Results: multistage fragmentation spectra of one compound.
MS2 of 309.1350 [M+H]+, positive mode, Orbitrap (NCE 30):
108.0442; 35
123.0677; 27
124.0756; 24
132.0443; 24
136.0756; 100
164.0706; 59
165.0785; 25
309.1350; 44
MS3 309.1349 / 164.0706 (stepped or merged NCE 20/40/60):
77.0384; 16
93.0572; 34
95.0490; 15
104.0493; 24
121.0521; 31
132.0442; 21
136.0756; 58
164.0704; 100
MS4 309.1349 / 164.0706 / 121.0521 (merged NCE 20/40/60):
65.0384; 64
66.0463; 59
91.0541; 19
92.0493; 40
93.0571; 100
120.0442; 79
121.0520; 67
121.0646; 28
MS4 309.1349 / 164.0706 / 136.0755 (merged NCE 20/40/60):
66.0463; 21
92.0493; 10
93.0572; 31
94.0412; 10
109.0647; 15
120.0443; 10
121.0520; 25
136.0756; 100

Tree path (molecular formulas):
C17H17N4O2+, minus C8H7N3 gives C9H10NO2+, minus C2H3O gives C7H7NO+
C17H17N4O2+, minus C8H7N3 gives C9H10NO2+, minus CO gives C8H10NO+
Assigned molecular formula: C17H16N4O2. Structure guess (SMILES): COc1ccccc1NC(=O)Cn1cc(-c2ccccc2)nn1.
